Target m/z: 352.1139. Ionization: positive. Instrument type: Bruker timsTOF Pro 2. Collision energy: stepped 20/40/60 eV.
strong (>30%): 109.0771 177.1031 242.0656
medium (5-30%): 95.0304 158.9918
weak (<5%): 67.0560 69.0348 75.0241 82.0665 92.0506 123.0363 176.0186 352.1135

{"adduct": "[M+H]+", "precursor_ion": "C16H19FN3O3S+", "fragments": "242.0656 C11H13FNO2S+; 158.9918 C6H4FO2S+; 95.0304 C6H4F+", "formula": "C16H18FN3O3S", "groups": "sulfonamide; benzene ring; aryl fluoride", "smiles": "O=S(=O)(NC1(c2noc(C3CC3)n2)CCCC1)c1ccc(F)cc1"}
